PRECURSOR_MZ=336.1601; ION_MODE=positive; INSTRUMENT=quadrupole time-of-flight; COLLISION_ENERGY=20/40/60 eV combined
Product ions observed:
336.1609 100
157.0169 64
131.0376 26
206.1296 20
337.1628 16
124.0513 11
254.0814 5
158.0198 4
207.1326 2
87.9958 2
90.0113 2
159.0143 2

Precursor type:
[M+H]+
Neutral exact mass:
335.1513
Give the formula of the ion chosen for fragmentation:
C16H23ClN5O+
Dominant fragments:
254.0814 C10H13ClN5O+; 206.1296 C11H16N3O+; 157.0169 C6H6ClN2O+; 131.0376 C5H8ClN2+; 124.0513 C5H6N3O+
Which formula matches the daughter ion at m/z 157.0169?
C6H6ClN2O+
Neutral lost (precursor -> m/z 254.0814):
C6H10
Elemental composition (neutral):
C16H22ClN5O
Determine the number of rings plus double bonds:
8
Functional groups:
amide, pyrazole, aryl chloride
Resolved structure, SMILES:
Cc1c(Cl)c(C(=O)Nc2cc(C3CCCCC3)nn2C)nn1C
